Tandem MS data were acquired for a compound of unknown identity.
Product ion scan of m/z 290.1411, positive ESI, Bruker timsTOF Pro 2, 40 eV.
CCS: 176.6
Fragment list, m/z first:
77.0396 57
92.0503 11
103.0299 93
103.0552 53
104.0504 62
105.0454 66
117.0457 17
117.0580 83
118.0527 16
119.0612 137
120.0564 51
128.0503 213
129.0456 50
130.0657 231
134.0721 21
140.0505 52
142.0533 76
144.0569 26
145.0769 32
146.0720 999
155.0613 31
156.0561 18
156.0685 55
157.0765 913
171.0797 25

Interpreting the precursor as [M+H]+ gives M = 290.1411 - 1.0073, i.e. 289.1338 Da.
Got 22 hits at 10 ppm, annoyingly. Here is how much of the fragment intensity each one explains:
C14H16FN5O -0.2 ppm, 100%
C16H20ClN3 -2.6 ppm, 100%
C17H15N5 +3.7 ppm, 100%
C9H19N7O2S +6.0 ppm, 47%
C14H19N5S -7.9 ppm, 100%
Tie-break: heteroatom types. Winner C17H15N5 (+3.7 ppm, RDBE 13); runner-up C16H20ClN3 needs more element kinds.
Annotated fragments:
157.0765 C10H9N2+, loss of C7H7N3
146.0720 C8H8N3+, loss of C9H8N2
142.0533 C9H6N2+, loss of C8H10N3
128.0503 C9H6N+, loss of C8H10N4
119.0612 C7H7N2+, loss of C10H9N3
105.0454 C6H5N2+, loss of C11H11N3
103.0299 C6H3N2+, loss of C11H13N3
The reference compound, CN(Cc1cnn(-c2ccccc2)c1)c1ccc(C#N)cn1, has the formula C17H15N5.
